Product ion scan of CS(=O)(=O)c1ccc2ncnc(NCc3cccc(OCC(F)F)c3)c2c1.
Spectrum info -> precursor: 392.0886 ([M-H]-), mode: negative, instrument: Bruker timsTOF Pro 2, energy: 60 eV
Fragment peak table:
Dominant at m/z 118.0310,220.0890,248.0818 [C15H10N3O-].
Intermediate at m/z 115.0296,193.0070 [C8H5N2O2S-],221.0716,232.0628,246.0611,246.0661 [C15H8N3O-],249.0336,264.0771.
Minor at m/z 156.0576,247.0778,314.0566.
CCS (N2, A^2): 195.6
